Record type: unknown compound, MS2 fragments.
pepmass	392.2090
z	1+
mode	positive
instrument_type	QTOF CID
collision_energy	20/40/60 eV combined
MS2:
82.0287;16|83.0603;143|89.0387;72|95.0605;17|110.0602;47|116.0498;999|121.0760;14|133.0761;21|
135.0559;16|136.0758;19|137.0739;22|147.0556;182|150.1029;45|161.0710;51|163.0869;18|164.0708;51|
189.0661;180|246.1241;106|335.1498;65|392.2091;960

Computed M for [M+H]+: 392.2090 - 1.0073 = 391.2017
Taking C22H25N5O2 from the 63 candidates at 10 ppm (+2.3 ppm error, RDBE 13).
Fragment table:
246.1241 C13H16N3O2+, loss of C9H10N2
189.0661 C10H9N2O2+, loss of C12H17N3
147.0556 C8H7N2O+, loss of C14H19N3O
116.0498 C8H6N+, loss of C14H20N4O2
83.0603 C4H7N2+, loss of C18H19N3O2
Portions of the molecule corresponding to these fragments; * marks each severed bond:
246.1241 *C(=O)C1CCC(=O)N(C2CC2)C1c1ccnn1C
116.0498 *Cc1cccc(C#N)c1
83.0603 *c1ccnn1C
Record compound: N-[(3-cyanophenyl)methyl]-1-cyclopropyl-N-methyl-2-(1-methyl-1H-pyrazol-5-yl)-6-oxopiperidine-3-carboxamide [C22H25N5O2] CN(Cc1cccc(C#N)c1)C(=O)C1CCC(=O)N(C2CC2)C1c1ccnn1C
